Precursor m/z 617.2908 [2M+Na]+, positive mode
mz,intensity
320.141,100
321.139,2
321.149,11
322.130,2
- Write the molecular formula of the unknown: C14H23N3O2S
- Which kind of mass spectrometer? Bruker timsTOF Pro 2
- Collision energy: 20/40/60 eV combined
- Collision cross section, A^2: 255.5
